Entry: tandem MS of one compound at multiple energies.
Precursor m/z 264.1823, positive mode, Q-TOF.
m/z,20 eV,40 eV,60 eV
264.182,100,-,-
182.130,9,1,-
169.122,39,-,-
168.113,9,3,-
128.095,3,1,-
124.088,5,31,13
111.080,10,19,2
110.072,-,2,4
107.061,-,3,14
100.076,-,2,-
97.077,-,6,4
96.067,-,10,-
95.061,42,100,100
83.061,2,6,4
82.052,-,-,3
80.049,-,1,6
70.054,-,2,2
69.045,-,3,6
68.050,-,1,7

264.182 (C13H22N5O+) dominates at low energy and 95.061 (C5H7N2+) at high energy.
Ionization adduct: [M+H]+. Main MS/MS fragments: 169.122 C8H15N3O+, 124.088 C6H10N3+, 107.061 C6H7N2+, 95.061 C5H7N2+. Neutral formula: C13H21N5O. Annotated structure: COCCn1nc(C)c(NCc2ccnn2C)c1C. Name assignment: 1-(2-methoxyethyl)-3,5-dimethyl-N-[(1-methyl-1H-pyrazol-5-yl)methyl]-1H-pyrazol-4-amine.
